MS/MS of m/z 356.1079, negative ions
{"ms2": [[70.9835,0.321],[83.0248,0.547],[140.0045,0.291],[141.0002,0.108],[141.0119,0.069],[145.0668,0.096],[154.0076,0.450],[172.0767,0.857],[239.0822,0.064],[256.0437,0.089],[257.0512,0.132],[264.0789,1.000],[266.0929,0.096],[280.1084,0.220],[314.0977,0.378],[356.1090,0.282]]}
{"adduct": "[M-H]-", "neutral_mass": "357.1147", "formula": "C18H19N3O3S", "neutral_losses": "C2H2O (ketene) to 314.0977", "groups": "amide; methoxy; benzene ring; thiazole", "smiles": "COc1ccc(C2=CCN(C(=O)c3csc(NC(C)=O)n3)CC2)cc1", "instrument": "Bruker timsTOF Pro 2", "collision_energy": "40 eV", "ccs": "197.7"}
